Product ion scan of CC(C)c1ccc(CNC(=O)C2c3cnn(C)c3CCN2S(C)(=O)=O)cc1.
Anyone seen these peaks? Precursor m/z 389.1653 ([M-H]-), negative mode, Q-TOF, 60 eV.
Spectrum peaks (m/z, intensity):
93.997:8[CH4NO2S-] 78.986:100[CH3O2S-] 63.962:73[O2S-]
